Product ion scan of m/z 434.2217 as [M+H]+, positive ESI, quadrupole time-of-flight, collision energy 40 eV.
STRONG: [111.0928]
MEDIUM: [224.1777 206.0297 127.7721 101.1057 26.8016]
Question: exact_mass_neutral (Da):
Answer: 433.2148
Question: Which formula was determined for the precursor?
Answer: C21H32N5O3S+
Question: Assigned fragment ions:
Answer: 111.0928 C6H11N2+; 101.1057 C5H13N2+
Question: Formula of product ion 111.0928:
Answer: C6H11N2+
Question: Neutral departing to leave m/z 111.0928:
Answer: C15H21N3O3S
Question: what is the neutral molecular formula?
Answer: C21H31N5O3S
Question: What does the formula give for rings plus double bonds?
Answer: 9
Question: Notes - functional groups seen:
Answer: amide, tertiary amine, thioether, benzene ring, piperidine, piperazine
Question: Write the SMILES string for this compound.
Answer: NC(=O)CSc1ccccc1NC(=O)CN1CCN(CC(=O)N2CCCCC2)CC1
